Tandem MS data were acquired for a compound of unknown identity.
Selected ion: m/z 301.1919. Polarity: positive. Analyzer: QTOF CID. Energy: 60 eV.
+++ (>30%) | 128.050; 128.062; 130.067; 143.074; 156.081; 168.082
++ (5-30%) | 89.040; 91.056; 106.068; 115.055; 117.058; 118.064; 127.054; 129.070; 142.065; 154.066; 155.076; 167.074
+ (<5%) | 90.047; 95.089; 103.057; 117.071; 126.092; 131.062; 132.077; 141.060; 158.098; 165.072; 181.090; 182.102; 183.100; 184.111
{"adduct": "[M+H]+", "neutral_mass": "300.1838", "precursor_ion": "C18H25N2O2+", "fragments": "168.082 C12H10N+; 167.074 C12H9N+; 156.081 C11H10N+; 143.074 C10H9N+; 130.067 C9H8N+; 129.070 C10H9+; 128.062 C10H8+; 128.050 C9H6N+", "formula": "C18H24N2O2", "rdbe": "8", "groups": "carboxylic acid, tertiary amine, benzene ring, indole, piperidine", "smiles": "O=C(O)CCCCN1CCCCC1c1cc2ccccc2[nH]1"}
